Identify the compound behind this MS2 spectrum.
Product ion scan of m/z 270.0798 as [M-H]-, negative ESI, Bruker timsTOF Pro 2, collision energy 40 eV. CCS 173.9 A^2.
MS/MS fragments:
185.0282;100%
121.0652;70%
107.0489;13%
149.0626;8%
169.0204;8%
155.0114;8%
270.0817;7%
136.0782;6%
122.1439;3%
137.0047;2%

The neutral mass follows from [M-H]- as 270.0798 + 1.0073 = 271.0871 Da.
Mass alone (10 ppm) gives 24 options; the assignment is C12H17NO4S, error -2.8 ppm, RDBE 5.
Fragment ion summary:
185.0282 C8H9O3S-, loss of C4H7NO
169.0204 C7H7NO2S-, loss of C5H9O2
121.0652 C8H9O-, loss of C4H7NO3S
107.0489 C7H7O-, loss of C5H9NO3S
Candidate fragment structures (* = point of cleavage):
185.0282 *S(=O)(=O)c1cccc(COC)c1
169.0204 *Cc1cccc(S(=O)(=O)N*)c1
121.0652 *c1cccc(COC)c1
107.0489 *OCc1cccc(*)c1
Everything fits COCc1cccc(S(=O)(=O)NC2CCOC2)c1, a C12H17NO4S molecule.
Note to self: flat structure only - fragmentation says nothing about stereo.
